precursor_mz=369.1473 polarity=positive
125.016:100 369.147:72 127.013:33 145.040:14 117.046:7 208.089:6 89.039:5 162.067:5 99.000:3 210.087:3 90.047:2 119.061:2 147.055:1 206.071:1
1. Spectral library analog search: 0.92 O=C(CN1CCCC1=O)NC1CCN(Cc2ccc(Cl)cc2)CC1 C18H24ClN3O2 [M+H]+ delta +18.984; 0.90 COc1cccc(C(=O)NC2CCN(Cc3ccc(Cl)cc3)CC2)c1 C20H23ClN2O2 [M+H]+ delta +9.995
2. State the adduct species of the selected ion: [M+H]+
3. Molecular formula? C20H21ClN4O
4. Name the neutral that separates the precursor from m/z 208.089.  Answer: C8H7N3O
5. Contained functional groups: amide; tertiary amine; benzene ring; pyridine; piperidine; imidazole; aryl chloride
6. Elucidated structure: O=C(NC1CCN(Cc2ccc(Cl)cc2)CC1)c1ccc2nccn2c1
7. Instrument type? Bruker timsTOF Pro 2
8. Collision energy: 20/40/60 eV combined
9. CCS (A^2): 193.3
